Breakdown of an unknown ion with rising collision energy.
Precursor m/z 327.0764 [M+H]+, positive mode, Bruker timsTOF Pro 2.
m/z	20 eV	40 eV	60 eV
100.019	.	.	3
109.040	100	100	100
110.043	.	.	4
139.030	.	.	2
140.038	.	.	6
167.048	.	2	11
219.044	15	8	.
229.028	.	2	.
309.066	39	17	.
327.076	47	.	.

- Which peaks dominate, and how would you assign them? 309.066 C15H10ClN6+, 219.044 C10H8ClN4+, 109.040 C5H5N2O+
- Provide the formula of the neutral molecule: C15H11ClN6O
- Elucidated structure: Cc1cc(C(=O)Nc2ccn(-c3ccc(C#N)cc3Cl)n2)[nH]n1
